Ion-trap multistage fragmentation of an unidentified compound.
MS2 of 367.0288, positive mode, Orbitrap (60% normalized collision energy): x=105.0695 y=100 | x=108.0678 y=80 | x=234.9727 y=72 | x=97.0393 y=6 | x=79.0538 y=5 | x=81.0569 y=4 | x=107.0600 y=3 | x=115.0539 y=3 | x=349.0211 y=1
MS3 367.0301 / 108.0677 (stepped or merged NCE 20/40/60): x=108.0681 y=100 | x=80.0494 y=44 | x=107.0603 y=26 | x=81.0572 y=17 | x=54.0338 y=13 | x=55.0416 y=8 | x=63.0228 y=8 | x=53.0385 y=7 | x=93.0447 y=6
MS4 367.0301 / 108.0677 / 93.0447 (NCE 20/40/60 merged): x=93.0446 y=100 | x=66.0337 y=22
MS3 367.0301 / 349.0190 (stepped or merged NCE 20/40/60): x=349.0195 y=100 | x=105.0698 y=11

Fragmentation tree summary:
C15H16IN2O+, minus C9H8IO gives C6H8N2+, minus CH3 gives C5H5N2+
C15H16IN2O+, minus H2O gives C15H14IN2+
Q: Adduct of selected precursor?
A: [M+H]+
Q: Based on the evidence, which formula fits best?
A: C15H15IN2O
Q: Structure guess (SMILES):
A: Cc1ccccc1CC(=O)Nc1ccc(I)c(C)n1
